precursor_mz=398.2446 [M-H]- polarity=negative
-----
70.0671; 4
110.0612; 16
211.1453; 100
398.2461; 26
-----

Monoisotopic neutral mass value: 399.2522. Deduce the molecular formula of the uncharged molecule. C23H33N3O3. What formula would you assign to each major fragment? 211.1453 C11H19N2O2-; 110.0612 C6H8NO-; 70.0671 C4H8N-. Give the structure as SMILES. CC(=O)N1CCN(C(=O)NC(c2ccccc2)C2CCC2)CCC12CCOCC2. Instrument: Bruker timsTOF Pro 2. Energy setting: 20/40/60 eV combined. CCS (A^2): 197.2.
